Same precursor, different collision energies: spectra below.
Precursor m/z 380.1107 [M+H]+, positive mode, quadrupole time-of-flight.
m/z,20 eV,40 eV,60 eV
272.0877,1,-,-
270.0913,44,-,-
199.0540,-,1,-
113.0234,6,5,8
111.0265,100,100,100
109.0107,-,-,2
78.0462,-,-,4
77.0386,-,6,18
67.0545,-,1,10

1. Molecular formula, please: C17H21N3O3S2
2. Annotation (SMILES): CC(c1cccs1)N(C)CC(=O)N1CCc2cc(S(N)(=O)=O)ccc21
